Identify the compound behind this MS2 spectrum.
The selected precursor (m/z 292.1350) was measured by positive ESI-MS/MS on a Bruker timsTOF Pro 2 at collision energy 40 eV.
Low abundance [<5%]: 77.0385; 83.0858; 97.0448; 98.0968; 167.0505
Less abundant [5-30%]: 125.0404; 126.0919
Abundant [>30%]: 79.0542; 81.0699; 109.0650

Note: [M+H-NH3]+ assumed; M = 292.1350 + 16.0193 = 308.1543 Da.
For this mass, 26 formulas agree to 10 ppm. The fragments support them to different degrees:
C9H21FN8OS -0.1 ppm, 100%
C16H21FN2O3 +2.1 ppm, 100%
C9H18F2N8O2 +7.1 ppm, 100%
C11H24N4O4S +7.9 ppm, 100%
C11H19F3N6O -9.6 ppm, 100%
Fragment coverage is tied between C16H21FN2O3 and C9H18F2N8O2; the assignment is C16H21FN2O3 (+2.1 ppm, RDBE 7).
Going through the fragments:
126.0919 C7H12NO+, loss of C9H7FO2
125.0404 C7H6FO+, loss of C9H13NO2
109.0650 C7H9O+, loss of C9H10FNO2
81.0699 C6H9+, loss of C10H10FNO3
79.0542 C6H7+, loss of C10H12FNO3
77.0385 C6H5+, loss of C10H14FNO3; phenyl
Annotated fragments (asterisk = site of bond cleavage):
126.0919 *C1CCCCC1C(N)=O
125.0404 *COc1ccccc1F
109.0650 *C(=O)C1CCCCC1*
81.0699 *C1CCCCC1*
The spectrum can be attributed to 2-[3-(2-fluorophenoxy)propanamido]cyclohexane-1-carboxamide, C16H21FN2O3, O=C(CCOc1ccccc1F)NC1CCCCC1C(N)=O.
